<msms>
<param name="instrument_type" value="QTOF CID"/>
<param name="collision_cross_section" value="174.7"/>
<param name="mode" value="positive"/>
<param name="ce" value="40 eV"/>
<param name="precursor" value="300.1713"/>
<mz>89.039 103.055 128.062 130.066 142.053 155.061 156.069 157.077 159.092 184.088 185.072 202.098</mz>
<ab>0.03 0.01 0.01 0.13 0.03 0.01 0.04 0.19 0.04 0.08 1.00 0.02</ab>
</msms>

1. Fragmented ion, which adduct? [M+H]+
2. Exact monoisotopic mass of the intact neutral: 299.1634
3. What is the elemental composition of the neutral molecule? C17H21N3O2
4. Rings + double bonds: 9
5. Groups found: amide, benzene ring, pyrazole
6. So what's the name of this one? N-(4,4-dimethyloxolan-3-yl)-3-methyl-4-(1H-pyrazol-1-yl)benzamide
7. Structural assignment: Cc1cc(C(=O)NC2COCC2(C)C)ccc1-n1cccn1
